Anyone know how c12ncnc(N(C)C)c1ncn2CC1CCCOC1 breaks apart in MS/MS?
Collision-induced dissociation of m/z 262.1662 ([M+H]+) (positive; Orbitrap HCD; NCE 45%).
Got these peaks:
41.039	30
43.018	44
55.054	59
57.034	86
69.070	87
79.054	44
81.070	152
164.093	999
232.156	27
262.166	184
